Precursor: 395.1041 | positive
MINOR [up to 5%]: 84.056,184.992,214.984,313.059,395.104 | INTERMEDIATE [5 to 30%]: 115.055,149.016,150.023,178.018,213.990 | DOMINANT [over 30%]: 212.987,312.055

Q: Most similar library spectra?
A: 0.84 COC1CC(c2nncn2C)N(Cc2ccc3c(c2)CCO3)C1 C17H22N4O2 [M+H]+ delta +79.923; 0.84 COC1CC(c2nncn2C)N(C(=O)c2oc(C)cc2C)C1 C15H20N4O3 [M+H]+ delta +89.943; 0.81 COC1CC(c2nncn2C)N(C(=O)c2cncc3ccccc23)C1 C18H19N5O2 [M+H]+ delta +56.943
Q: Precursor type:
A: [M+H]+
Q: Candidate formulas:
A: C18H20Cl2N4O2 (+1.2 ppm), C18H19ClF4O3 (+2.4 ppm), C18H23N2O2PS2 (+7.5 ppm), C18H19ClN2O6 (+9.3 ppm); 194 CHNOPSFCl formulas within 10 ppm
Q: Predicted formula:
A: C18H20Cl2N4O2
Q: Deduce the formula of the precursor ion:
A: C18H21Cl2N4O2+
Q: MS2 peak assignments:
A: 312.055 C15H16Cl2NO2+, 212.987 C10H7Cl2O+, 150.023 C9H7Cl+, 149.016 C9H6Cl+
Q: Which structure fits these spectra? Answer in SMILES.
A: COC1CC(c2nncn2C)N(CC2=Cc3cc(Cl)cc(Cl)c3OC2)C1
Q: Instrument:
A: Bruker timsTOF Pro 2
Q: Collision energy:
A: stepped 20/40/60 eV
Q: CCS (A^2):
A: 186.0
